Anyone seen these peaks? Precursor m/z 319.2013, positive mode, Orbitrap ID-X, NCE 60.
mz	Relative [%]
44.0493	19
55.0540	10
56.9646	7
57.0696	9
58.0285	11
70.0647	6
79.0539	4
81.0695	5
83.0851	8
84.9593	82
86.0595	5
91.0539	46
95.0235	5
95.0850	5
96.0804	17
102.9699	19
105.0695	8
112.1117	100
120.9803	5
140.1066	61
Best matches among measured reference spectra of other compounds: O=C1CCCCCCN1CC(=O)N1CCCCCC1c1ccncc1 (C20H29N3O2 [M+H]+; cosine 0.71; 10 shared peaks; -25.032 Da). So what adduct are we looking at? [M+H]+. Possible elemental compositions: C16H28F2N2S (-0.3 ppm), C18H26N2O3 (-1.0 ppm), C11H26N8OS (-3.2 ppm), C18H29ClF2 (+4.5 ppm); 10 CHNOPSFCl formulas within 5 ppm. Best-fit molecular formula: C18H26N2O3. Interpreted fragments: 140.1066 C8H14NO+, 112.1117 C7H14N+, 91.0539 C7H7+. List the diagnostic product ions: 91.0539 = benzyl/tropylium; 57.0696 = butyl cation. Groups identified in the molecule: amide, lactam, benzene ring. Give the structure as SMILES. CCOc1ccccc1CNC(=O)CN1CCCCCCC1=O.
